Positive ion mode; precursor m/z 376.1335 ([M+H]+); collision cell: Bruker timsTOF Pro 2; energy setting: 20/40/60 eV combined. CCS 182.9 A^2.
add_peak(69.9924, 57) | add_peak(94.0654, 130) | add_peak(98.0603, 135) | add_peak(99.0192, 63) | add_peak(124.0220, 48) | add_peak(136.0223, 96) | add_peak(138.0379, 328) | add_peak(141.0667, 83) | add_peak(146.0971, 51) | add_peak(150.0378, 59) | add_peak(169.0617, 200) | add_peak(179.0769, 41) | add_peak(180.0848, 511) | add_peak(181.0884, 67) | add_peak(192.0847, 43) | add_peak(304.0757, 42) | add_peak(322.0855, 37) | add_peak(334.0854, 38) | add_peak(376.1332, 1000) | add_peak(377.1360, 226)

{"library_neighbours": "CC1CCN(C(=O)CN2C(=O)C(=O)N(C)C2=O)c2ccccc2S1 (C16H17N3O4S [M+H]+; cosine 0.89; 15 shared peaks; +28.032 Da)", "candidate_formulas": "C18H21N3O4S (+2.5 ppm), C16H18FN7OS (-4.1 ppm), C13H19F2N7O2S (-7.1 ppm); 99 CHNOPSFCl formulas within 10 ppm", "formula": "C18H21N3O4S", "fragments": "180.0848 C10H14NS+, 169.0617 C7H9N2O3+, 141.0667 C6H9N2O2+, 138.0379 C7H8NS+, 136.0223 C7H6NS+, 99.0192 C3H3N2O2+, 98.0603 C5H8NO+, 94.0654 C6H8N+", "rdbe": "10", "smiles": "CC1CCN(C(=O)CN2C(=O)C(=O)N(C(C)C)C2=O)c2ccccc2S1"}
